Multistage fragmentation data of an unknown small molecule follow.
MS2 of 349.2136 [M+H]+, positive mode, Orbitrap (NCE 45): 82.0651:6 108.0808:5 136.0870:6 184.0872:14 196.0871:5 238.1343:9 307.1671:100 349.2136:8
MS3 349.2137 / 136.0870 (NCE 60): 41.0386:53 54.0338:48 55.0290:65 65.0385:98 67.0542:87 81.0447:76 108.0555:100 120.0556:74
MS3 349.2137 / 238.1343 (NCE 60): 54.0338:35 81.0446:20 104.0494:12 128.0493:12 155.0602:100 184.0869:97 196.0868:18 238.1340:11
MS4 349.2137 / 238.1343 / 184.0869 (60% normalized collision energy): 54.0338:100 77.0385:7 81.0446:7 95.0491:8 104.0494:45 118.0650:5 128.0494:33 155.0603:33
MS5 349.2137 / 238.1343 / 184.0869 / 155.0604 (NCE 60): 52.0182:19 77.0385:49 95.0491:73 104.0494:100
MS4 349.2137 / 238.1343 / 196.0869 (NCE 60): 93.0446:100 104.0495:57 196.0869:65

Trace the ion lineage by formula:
C20H25N6+, minus C13H15N3 gives C7H10N3+
C20H25N6+, minus C5H9N3 gives C15H16N3+, minus C4H6 gives C11H10N3+, minus CH3N gives C10H7N2+
C20H25N6+, minus C5H9N3 gives C15H16N3+, minus C3H6 gives C12H10N3+
1. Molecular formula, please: C20H24N6
2. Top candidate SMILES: n1(C(C)C)cnnc1C1CCN(c2ccnc(-c3ccccc3)n2)CC1
